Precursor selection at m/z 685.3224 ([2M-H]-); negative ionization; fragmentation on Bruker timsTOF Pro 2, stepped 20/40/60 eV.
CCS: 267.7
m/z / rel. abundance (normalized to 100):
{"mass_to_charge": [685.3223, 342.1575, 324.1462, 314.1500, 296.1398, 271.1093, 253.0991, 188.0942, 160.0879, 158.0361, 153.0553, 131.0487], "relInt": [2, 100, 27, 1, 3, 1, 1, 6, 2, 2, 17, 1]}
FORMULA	C17H21N5O3
FRAGMENTS	342.1575 C17H20N5O3-, 324.1462 C17H18N5O2-, 153.0553 C8H9O3-
SMILES	c1c(NC(=O)C2CCC(C(=O)O)CC2)cccc1-c1nnnn1CC
